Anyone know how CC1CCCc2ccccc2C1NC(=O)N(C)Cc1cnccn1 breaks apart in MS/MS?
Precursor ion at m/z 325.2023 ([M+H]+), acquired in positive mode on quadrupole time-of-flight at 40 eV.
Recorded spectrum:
117.070:100 124.088:96 93.045:25 81.045:24 159.117:11 150.067:6 115.055:5 95.061:4 131.086:3 83.061:3 91.055:2
